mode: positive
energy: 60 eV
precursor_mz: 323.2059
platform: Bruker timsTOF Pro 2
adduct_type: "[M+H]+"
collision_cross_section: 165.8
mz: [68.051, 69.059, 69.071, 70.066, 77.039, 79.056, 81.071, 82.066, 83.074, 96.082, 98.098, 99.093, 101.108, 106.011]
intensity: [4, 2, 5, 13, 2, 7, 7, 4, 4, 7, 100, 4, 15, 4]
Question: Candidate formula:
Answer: C14H25F3N4O
Question: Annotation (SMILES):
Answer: CC1CN(C(=O)NCC(F)(F)F)CCC1N1CCN(C)CC1
Question: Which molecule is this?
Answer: 3-methyl-4-(4-methylpiperazin-1-yl)-N-(2,2,2-trifluoroethyl)piperidine-1-carboxamide
